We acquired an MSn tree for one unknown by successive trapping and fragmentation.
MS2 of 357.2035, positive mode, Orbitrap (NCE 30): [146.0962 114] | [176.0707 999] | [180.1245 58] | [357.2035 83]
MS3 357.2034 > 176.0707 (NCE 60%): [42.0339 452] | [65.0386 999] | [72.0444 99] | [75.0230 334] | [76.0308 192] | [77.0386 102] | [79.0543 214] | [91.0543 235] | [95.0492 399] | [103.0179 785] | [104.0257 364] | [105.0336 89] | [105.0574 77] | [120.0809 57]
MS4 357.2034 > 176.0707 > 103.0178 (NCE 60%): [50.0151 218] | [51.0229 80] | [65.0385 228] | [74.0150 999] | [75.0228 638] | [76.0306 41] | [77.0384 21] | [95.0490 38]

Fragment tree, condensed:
C18H25N6O2+ -(C8H15N5)-> C10H10NO2+ -(C3H7NO)-> C7H3O+
Adduct: [M+H]+
Formula: C18H24N6O2
Smiles: CN(C)C(=O)c1ccc(C(=O)N2CCC(c3nc(N)n(C)n3)CC2)cc1
Name: 4-[4-(5-imino-1-methyl-2,5-dihydro-1H-1,2,4-triazol-3-yl)piperidine-1-carbonyl]-N,N-dimethylbenzamide
